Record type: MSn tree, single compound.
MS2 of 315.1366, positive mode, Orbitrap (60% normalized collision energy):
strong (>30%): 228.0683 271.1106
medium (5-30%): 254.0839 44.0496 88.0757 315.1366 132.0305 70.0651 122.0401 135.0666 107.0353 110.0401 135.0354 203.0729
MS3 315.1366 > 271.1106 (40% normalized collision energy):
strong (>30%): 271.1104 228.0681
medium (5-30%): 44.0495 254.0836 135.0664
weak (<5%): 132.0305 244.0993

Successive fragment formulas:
C15H16FN6O+ -(C2H4O)-> C13H12FN6+
What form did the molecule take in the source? [M+H]+. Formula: C15H15FN6O. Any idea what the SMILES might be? Fc1ccc(Nc2nc(N3CCOCC3)c3[nH]cnc3n2)cc1. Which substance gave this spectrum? N-(4-fluorophenyl)-6-morpholino-9H-purin-2-amine.
